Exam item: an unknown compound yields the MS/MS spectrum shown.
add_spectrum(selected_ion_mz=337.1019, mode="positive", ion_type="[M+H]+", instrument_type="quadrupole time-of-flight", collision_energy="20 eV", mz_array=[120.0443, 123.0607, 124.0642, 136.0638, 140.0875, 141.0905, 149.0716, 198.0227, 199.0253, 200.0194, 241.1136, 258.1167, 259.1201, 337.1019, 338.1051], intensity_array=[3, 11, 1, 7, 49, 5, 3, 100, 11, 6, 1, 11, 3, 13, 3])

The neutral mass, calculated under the [M+H]+ assumption, is 337.1019 - 1.0073 = 336.0946 Da.
Formula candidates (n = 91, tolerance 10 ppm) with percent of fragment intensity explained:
C14H11F3N6O -0.1 ppm, 92%
C16H17FN2O3S +0.7 ppm, 99%
C9H17FN8OS2 -1.4 ppm, 94%
C13H18F2N2O4S -2.7 ppm, 99%
C11H18ClFN6OS +3.2 ppm, 99%
Candidates C16H17FN2O3S and C13H18F2N2O4S share identical fragment coverage; final call C16H17FN2O3S (+0.7 ppm, RDBE 9).
Explaining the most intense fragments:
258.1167 C15H15FN2O+, loss of CH3O2S
198.0227 C8H8NO3S+, loss of C8H10FN
140.0875 C8H11FN+, loss of C8H7NO3S
123.0607 C8H8F+, loss of C8H10N2O3S
The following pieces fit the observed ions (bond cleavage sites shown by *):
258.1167 *Nc1ccccc1C(=O)NCCc1cccc(F)c1
198.0227 *C(=O)c1ccccc1NS(C)(=O)=O
140.0875 *NCCc1cccc(F)c1
123.0607 *CCc1cccc(F)c1
Final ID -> CS(=O)(=O)Nc1ccccc1C(=O)NCCc1cccc(F)c1 | C16H17FN2O3S
